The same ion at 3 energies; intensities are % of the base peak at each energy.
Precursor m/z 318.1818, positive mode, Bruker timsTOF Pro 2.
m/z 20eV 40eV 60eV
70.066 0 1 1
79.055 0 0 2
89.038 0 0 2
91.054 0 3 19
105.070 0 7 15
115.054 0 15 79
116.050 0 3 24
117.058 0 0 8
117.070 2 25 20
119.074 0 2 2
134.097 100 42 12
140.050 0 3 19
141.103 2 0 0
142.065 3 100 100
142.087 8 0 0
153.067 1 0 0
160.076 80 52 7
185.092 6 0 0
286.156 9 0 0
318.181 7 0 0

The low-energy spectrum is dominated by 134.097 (C9H12N+), the high-energy spectrum by 142.065 (C10H8N+).
1. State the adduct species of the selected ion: [M+H]+
2. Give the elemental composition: C17H23N3O3
3. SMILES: c1ccc2c(c1)CN(C(=O)NC1CCN(C(=O)OC)CC1)CC2
4. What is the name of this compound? methyl 4-[(1,2,3,4-tetrahydroisoquinoline-2-carbonyl)amino]piperidine-1-carboxylate
